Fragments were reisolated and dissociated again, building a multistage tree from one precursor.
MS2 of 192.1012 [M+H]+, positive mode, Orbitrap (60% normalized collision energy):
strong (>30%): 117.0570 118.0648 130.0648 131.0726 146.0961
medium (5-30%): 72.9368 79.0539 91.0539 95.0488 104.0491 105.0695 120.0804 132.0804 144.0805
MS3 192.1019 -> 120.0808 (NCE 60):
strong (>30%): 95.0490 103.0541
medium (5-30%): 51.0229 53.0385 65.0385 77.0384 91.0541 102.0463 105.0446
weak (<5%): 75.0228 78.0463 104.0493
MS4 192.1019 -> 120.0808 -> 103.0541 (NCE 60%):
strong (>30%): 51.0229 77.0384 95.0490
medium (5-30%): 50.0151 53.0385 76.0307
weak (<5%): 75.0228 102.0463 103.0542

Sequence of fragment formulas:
C11H14NO2+ -(C3H4O2)-> C8H10N+ -(H3N)-> C8H7+
formula	C11H13NO2
smiles	C(=O)(O)C1Cc2ccccc2N(C)C1
